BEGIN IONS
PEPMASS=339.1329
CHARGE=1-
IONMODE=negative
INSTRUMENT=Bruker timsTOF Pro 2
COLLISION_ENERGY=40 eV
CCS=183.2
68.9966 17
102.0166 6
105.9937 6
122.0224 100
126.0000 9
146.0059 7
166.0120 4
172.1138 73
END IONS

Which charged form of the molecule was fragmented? [M-H]-. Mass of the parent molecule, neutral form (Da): 340.1399. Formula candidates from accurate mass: C17H19F3N2O2 (+0.9 ppm), C9H18F2N8O4 (-5.1 ppm), C12H22F2N4O3S (+6.2 ppm), C13H15F3N8 (+8.8 ppm), C15H27ClFO3P (+9.2 ppm); 62 CHNOPSFCl formulas within 10 ppm. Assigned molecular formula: C17H19F3N2O2. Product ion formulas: 166.0120 C5H3F3NO2-, 146.0059 C5H2F2NO2-, 126.0000 C5HFNO2-, 122.0224 C4H3F3N-, 102.0166 C4H2F2N-, 68.9966 CF3-. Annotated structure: O=C(CC(=O)N1CC2(CCCC2)c2ccccc21)NCC(F)(F)F.
